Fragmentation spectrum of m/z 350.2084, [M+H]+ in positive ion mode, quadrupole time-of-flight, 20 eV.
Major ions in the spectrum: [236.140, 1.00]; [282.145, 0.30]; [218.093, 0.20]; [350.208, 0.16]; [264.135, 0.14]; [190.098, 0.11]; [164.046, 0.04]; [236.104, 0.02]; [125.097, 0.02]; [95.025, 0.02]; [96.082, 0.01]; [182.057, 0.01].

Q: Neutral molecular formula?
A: C18H27N3O4
Q: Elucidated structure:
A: CCOC1CC(NC(=O)c2ccnn2C2CCCC2)(C(=O)O)C1(C)C
